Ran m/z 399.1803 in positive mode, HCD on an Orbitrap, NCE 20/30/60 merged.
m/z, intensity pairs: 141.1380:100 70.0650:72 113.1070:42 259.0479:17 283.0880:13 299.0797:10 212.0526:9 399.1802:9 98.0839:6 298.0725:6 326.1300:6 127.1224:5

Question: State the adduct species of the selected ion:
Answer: [M]+
Question: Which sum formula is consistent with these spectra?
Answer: C22H29N3S2
Question: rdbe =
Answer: 10
Question: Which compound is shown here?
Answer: thiethylperazine
Question: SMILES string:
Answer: S1c2ccccc2N(CCCN2CCN(C)CC2)c2cc(SCC)ccc21
